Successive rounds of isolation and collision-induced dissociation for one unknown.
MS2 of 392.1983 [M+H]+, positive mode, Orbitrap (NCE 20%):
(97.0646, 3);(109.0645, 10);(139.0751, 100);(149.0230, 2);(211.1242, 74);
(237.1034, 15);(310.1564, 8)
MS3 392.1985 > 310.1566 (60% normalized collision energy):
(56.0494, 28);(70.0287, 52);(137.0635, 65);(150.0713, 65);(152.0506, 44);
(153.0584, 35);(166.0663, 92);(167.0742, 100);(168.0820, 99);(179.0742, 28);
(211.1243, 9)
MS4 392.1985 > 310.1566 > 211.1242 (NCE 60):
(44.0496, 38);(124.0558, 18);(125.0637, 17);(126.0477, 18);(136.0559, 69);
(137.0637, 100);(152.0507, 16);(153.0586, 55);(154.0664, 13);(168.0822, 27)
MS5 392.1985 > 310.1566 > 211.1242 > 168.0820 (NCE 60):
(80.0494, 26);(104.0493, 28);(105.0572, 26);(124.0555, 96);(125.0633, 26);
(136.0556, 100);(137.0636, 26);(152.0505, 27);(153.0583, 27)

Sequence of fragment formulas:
C20H27FN3O4+ -(C5H6O)-> C15H21FN3O3+ -(C4H5NO2)-> C11H16FN2O+ -(C2H5N)-> C9H11FNO+
Based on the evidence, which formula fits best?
C20H26FN3O4
Any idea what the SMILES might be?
COCC(NC(=O)N1CCN(c2ccc(F)c(OC)c2)CC1)c1ccc(C)o1
